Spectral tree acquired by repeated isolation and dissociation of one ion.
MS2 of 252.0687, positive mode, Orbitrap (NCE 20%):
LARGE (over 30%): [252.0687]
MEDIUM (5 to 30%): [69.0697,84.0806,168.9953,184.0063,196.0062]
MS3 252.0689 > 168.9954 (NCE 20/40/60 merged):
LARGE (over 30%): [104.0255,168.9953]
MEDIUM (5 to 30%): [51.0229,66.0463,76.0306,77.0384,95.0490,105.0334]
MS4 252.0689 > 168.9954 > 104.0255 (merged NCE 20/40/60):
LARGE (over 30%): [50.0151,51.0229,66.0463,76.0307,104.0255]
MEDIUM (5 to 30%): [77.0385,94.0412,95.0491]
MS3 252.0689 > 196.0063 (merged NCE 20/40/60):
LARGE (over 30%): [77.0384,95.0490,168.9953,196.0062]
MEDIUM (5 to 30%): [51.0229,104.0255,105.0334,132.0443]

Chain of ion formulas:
C12H14NO3S+ -(C5H9N)-> C7H5O3S+ -(HO2S)-> C7H4O+
C12H14NO3S+ -(C4H8)-> C8H6NO3S+
ADDUCT: [M+H-H2O]+
FORMULA: C12H15NO4S
SMILES: O=C(O)c1ccccc1S(=O)(=O)N1CCCCC1
